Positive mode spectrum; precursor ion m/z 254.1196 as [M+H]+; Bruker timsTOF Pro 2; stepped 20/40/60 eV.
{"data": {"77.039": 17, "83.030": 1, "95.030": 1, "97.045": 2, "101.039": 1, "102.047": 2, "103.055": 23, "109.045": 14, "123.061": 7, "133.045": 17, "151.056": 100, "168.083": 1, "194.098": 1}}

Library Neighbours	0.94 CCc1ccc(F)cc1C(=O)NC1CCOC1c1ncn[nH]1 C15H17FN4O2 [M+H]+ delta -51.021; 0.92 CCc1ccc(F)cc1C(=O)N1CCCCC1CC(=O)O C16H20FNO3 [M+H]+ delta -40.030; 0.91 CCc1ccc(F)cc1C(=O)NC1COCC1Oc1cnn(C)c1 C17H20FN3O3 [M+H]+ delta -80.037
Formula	C13H16FNO3
Fragments	151.056 C9H8FO+, 133.045 C9H6F+, 103.055 C8H7+
Rdbe	6
Smiles	CCc1ccc(F)cc1C(=O)NC(C)CC(=O)O
Name	3-[(2-ethyl-5-fluorophenyl)formamido]butanoic acid
